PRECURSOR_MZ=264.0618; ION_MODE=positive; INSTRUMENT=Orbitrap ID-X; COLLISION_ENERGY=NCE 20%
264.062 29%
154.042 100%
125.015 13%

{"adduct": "[M+H]+", "neutral_mass": "263.0535", "candidate_formulas": "C7H5F4N7 (+1.0 ppm), C14H14ClNS (+3.7 ppm), C8H16ClF2NO2S (-5.0 ppm); 17 CHNOPSFCl formulas within 5 ppm", "formula": "C14H14ClNS", "precursor_ion": "C14H15ClNS+", "fragments": "154.042 C8H9ClN+; 125.015 C7H6Cl+", "class": "Organoheterocyclic compounds > Thienopyridines", "groups": "tertiary amine; benzene ring; thiophene; aryl chloride", "name": "ticlopidine", "smiles": "Clc1ccccc1CN1CCc2sccc2C1"}
